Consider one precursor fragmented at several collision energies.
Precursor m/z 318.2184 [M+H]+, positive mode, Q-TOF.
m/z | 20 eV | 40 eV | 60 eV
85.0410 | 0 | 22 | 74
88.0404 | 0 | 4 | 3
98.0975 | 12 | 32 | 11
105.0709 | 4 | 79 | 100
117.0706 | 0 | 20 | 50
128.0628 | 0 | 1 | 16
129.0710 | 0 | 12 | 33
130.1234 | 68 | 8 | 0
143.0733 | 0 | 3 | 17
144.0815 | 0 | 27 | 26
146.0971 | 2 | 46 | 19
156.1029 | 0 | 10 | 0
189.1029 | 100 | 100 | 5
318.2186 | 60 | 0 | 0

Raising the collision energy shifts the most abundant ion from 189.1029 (C11H13N2O+) to 105.0709 (C8H9+).
What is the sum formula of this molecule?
C18H27N3O2
In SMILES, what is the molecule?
COC1(C)CCN(C(=O)NCC2Cc3ccccc3CN2)CC1
